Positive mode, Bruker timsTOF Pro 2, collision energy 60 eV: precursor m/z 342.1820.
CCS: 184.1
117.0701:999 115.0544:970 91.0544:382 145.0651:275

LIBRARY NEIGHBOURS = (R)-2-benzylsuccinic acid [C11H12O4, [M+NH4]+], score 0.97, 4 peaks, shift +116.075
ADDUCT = [M+H]+
FORMULA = C19H23N3O3
FRAGMENTS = 145.0651 C10H9O+; 117.0701 C9H9+; 115.0544 C9H7+; 91.0544 C7H7+
SMILES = Cc1noc(C(NC(=O)c2cccc3c2CCC3)C2CCOCC2)n1
NAME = N-[(3-methyl-1,2,4-oxadiazol-5-yl)(oxan-4-yl)methyl]-2,3-dihydro-1H-indene-4-carboxamide
